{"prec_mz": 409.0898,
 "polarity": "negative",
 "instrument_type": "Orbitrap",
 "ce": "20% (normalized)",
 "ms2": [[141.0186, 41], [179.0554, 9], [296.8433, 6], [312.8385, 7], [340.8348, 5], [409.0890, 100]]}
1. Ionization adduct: [M+Cl]-
2. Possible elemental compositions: C13H19F5N4OS (+1.1 ppm), C16H22O10 (-2.4 ppm), C18H25ClFO3P (-2.6 ppm); 63 CHNOPSFCl formulas within 5 ppm
3. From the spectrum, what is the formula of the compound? C16H22O10
4. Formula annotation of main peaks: 179.0554 C6H11O6-; 141.0186 C6H5O4-
5. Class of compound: Organooxygen compounds / Carbohydrates and carbohydrate conjugates
6. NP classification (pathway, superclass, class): Terpenoids / Monoterpenoids
7. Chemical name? Swertiamarin
8. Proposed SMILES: C=CC1C(OC2OC(CO)C(O)C(O)C2O)OC=C2C(=O)OCCC21O
9. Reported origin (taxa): Swertia japonica, Gentiana lutea and 35 more
